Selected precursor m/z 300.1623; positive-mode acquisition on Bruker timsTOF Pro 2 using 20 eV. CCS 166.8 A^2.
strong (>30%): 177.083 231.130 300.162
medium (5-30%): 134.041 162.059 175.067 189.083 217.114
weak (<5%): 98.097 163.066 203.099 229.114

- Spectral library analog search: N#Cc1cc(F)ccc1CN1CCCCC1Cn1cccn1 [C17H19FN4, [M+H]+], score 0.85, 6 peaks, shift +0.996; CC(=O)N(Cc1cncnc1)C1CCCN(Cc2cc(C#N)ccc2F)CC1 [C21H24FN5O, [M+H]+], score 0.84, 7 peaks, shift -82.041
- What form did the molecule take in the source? [M+H]+
- Formulas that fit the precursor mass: C10H26ClN5OS (+1.2 ppm), C16H18FN5 (+1.3 ppm), C8H25N7OS2 (-3.9 ppm); 23 CHNOPSFCl formulas within 10 ppm
- MolecularFormula: C16H18FN5
- Which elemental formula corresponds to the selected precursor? C16H19FN5+
- Identify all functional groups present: tertiary amine; nitrile; benzene ring; piperidine; aryl fluoride
- Elucidated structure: N#Cc1cc(F)ccc1CN1CCCC(Cn2ccnn2)C1
- What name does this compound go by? 5-fluoro-2-({3-[(1H-1,2,3-triazol-1-yl)methyl]piperidin-1-yl}methyl)benzonitrile
